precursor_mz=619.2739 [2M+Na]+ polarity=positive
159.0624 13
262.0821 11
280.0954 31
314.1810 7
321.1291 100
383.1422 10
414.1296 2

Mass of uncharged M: 298.1430
So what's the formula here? C16H18N4O2
Which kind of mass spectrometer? Bruker timsTOF Pro 2
Collision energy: stepped 20/40/60 eV
CCS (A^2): 229.6
